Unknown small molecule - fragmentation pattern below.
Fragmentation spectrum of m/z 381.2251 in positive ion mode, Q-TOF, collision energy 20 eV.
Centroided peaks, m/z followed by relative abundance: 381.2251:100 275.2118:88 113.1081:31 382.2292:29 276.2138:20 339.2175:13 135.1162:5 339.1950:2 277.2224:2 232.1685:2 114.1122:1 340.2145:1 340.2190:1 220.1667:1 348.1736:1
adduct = [M+Na]+
neutral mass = 358.2369
precursor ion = C20H30N4NaO2+
formula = C20H30N4O2
rdbe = 8
groups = amide, tertiary amine
name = 1-(adamantane-2-carbonyl)-4-[(5-methyl-1,2,4-oxadiazol-3-yl)methyl]-1,4-diazepane
smiles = c1(C)nc(CN2CCCN(C(=O)C3C4CC5CC(C4)CC3C5)CC2)no1
